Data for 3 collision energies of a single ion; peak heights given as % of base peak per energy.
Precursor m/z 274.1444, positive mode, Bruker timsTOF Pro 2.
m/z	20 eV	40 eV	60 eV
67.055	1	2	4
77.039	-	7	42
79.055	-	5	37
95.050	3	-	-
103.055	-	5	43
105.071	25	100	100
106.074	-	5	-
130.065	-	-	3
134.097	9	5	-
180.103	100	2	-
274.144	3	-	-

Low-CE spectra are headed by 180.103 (C10H14NO2+); high-CE spectra are headed by 105.071 (C8H9+).
Q: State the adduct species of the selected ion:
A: [M+H]+
Q: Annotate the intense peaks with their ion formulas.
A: 180.103 C10H14NO2+, 105.071 C8H9+, 103.055 C8H7+, 79.055 C6H7+, 77.039 C6H5+
Q: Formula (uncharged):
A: C16H19NO3
Q: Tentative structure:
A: O=C(O)CN(CCc1ccccc1)C(=O)C1CC=CC1
